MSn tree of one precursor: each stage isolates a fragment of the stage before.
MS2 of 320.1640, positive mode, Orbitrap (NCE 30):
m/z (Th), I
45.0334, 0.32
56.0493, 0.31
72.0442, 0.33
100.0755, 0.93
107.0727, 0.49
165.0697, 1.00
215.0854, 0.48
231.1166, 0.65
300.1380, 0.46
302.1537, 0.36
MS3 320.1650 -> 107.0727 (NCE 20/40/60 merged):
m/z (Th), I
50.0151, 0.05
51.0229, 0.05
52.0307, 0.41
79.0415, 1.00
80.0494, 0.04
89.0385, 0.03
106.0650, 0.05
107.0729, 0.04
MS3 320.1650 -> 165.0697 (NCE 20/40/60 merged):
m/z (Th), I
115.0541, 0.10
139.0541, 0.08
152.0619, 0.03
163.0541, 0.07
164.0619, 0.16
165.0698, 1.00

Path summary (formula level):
C21H22NO2+ -(C14H13O2)-> C7H9N+
C21H22NO2+ -(C8H13NO2)-> C13H9+
1. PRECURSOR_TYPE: [M+H]+
2. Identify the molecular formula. C21H21NO2
3. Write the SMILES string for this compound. C1COCCN1CC#CCC1(O)c2ccccc2-c2ccccc21
